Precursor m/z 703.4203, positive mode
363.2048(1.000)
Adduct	[2M+Na]+
Neutral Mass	340.2151
Formula	C21H28N2O2
Instrument	Bruker timsTOF Pro 2
Collision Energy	40 eV
Ccs	270.4
